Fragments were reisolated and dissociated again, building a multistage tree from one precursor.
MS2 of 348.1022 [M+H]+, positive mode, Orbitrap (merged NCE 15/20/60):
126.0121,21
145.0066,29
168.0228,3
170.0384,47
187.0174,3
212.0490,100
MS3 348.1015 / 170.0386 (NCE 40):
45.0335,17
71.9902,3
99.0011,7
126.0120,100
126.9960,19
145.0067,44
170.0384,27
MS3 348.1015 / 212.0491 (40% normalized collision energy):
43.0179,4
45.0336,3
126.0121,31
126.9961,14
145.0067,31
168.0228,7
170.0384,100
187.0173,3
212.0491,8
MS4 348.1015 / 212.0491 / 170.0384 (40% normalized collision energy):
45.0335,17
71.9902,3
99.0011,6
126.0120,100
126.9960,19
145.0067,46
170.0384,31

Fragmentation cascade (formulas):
C16H18N3O4S+, minus C10H10O3 gives C6H8N3OS+
C16H18N3O4S+, minus C8H8O2 gives C8H10N3O2S+, minus C2H2O gives C6H8N3OS+
Which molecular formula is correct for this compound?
C16H17N3O4S
Propose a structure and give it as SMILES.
COc1ccc2c(c1)OCCN(C(=O)c1csc(NC(C)=O)n1)C2
